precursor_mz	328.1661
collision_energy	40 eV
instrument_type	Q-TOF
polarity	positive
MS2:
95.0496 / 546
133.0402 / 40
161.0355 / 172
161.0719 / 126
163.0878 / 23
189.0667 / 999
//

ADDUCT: [M+H]+
FORMULA: C18H21N3O3
SMILES: CCN(Cc1occc1C)C(=O)c1ccc2c(c1)[nH]c(=O)n2CC
NAME: N,1-diethyl-N-[(3-methylfuran-2-yl)methyl]-2-oxo-2,3-dihydro-1H-1,3-benzodiazole-5-carboxamide
